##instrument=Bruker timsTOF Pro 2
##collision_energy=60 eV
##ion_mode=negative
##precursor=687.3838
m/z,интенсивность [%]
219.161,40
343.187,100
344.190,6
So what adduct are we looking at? [2M-H]-
Identify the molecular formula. C17H24N6O2
Deduced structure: CC(C)c1n[nH]c(C2CN(C(=O)c3c[nH]c(=O)n3C)CC2C2CC2)n1
